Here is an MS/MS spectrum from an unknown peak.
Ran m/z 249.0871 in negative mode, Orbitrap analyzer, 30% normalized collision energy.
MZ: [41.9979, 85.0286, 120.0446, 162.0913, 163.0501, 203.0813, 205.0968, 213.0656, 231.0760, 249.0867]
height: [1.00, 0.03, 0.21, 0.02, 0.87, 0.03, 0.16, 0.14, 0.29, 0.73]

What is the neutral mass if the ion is [M-H]-? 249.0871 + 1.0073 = 250.0944 Da.
Mass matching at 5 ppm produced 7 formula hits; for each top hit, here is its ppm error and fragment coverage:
C7H15ClN6O2 -0.5 ppm, 37%
C7H14F4N2O3 +1.3 ppm, 0%
C10H16F2N2OS -3.1 ppm, 55%
C11H17F2O2P +3.8 ppm, 1%
C12H14N2O4 -3.9 ppm, 95%
The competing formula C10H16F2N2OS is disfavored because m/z 163.0501, explained by C12H14N2O4 as C8H7N2O2-, is not a subformula ion of it.
Assigned: C12H14N2O4; ppm error -3.9; rings + double bonds 7.
Consistent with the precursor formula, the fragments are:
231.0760 C12H11N2O3-, loss of water (H2O)
213.0656 C12H9N2O2-, loss of two waters (H4O2)
205.0968 C11H13N2O2-, loss of carbon dioxide (CO2)
203.0813 C11H11N2O2-, loss of formic acid (or H2O + CO) (CH2O2)
163.0501 C8H7N2O2-, loss of C4H6O2
120.0446 C7H6NO-, loss of C5H7NO3
41.9979 CNO-, loss of C11H13NO3; cyanate
Structural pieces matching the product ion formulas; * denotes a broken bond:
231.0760 *C(=O)CCCNC(=O)c1cccc(C(N)=O)c1
205.0968 *CCCNC(=O)c1cccc(C(N)=O)c1
203.0813 *CCCNC(=O)c1cccc(C(N)=O)c1
163.0501 *NC(=O)c1cccc(C(N)=O)c1
In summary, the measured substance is NC(=O)c1cccc(C(=O)NCCCC(=O)O)c1, of composition C12H14N2O4.
